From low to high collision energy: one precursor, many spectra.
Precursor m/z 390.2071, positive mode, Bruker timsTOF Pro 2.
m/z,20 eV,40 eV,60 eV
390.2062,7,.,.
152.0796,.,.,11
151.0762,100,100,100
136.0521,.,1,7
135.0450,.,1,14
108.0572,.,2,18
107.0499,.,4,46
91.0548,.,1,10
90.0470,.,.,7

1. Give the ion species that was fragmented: [M+H]+
2. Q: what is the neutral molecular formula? C25H27NO3
3. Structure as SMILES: COc1ccc(CN(C)C(=O)CC(c2ccccc2)c2ccccc2)cc1OC
4. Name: N-[(3,4-dimethoxyphenyl)methyl]-N-methyl-3,3-diphenylpropanamide
